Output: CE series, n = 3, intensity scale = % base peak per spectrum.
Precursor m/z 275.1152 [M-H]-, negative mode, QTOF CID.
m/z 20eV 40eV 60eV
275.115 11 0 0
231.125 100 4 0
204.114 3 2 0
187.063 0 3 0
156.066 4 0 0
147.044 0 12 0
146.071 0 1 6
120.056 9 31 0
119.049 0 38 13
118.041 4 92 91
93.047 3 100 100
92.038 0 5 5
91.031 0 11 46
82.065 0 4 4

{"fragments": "231.125 C12H15N4O-, 120.056 C6H6N3-, 118.041 C6H4N3-", "formula": "C13H16N4O3", "smiles": "CCCCC(NC(=O)c1cnc2cccnn12)C(=O)O"}
